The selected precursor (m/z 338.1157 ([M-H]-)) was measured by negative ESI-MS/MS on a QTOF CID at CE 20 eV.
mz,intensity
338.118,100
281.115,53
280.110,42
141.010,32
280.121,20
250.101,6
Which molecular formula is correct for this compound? C17H22ClNO4
Identify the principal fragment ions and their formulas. 281.115 C15H20ClNO2-, 280.110 C15H19ClNO2-, 250.101 C14H17ClNO-, 141.010 C7H6ClO-
Best-matching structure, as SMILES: Cc1cc(Cl)ccc1OCC(=O)NCC1CC2CC1C(O)C2O
